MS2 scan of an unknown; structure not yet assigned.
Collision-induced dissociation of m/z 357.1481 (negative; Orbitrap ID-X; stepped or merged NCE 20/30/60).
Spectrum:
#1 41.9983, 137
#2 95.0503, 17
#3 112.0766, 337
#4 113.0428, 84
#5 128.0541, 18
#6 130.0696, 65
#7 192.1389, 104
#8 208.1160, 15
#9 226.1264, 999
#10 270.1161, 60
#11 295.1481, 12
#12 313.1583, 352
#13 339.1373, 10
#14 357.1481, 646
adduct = [M-H]-
neutral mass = 358.1562
formula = C16H26N2O5S
rdbe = 5
class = Organic acids and derivatives > Carboxylic acids and derivatives > Amino acids, peptides, and analogues
groups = carboxylic acid, amide, primary amine, thioether
name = Cilastatin
smiles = CC1(C)CC1C(=O)NC(=CCCCCSCC(N)C(=O)O)C(=O)O
